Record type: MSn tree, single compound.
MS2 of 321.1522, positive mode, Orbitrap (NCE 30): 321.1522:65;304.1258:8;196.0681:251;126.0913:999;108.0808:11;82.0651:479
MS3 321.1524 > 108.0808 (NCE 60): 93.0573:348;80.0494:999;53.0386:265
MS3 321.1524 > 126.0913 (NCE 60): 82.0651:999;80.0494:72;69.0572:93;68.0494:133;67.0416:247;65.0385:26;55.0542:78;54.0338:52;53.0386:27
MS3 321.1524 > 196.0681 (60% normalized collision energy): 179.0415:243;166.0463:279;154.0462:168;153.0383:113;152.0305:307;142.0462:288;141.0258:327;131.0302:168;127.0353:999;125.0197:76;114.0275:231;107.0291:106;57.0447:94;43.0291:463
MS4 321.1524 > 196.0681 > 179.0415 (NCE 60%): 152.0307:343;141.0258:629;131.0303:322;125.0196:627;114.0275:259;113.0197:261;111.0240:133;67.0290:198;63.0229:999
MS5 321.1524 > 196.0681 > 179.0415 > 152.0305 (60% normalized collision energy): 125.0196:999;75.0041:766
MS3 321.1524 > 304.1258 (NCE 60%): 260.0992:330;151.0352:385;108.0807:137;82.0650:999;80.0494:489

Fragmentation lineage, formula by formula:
C16H19F2N4O+ -(C9H9F2N3O)-> C7H10N+
C16H19F2N4O+ -(C9H7F2N3)-> C7H12NO+
C16H19F2N4O+ -(C7H11NO)-> C9H8F2N3+ -(H3N)-> C9H5F2N2+ -(CHN)-> C8H4F2N+
C16H19F2N4O+ -(H3N)-> C16H16F2N3O+
- Note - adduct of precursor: [M+H]+
- From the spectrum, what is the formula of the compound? C16H18F2N4O
- Propose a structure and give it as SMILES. C1NCCC1CCC(=O)Nc1cc(-c2cc(F)cc(F)c2)[nH]n1
